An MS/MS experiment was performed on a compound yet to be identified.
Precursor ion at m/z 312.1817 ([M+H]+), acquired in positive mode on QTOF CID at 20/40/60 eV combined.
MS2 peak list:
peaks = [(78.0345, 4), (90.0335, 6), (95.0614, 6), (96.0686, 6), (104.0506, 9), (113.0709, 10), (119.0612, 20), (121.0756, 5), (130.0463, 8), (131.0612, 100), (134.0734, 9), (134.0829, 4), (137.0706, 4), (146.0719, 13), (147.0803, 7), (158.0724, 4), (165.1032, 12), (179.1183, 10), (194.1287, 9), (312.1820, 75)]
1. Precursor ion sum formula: C17H22N5O+
2. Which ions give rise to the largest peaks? 194.1287 C10H16N3O+; 179.1183 C10H15N2O+; 165.1032 C9H13N2O+; 146.0719 C8H8N3+; 134.0734 C7H8N3+; 131.0612 C8H7N2+; 119.0612 C7H7N2+; 113.0709 C5H9N2O+
3. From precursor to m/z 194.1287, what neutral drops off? C7H6N2
4. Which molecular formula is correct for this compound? C17H21N5O
5. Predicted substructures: secondary amine, pyridine, imidazole
6. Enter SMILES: n1ccn(C)c1C1OCCCC1NCc1cccc2nccn12
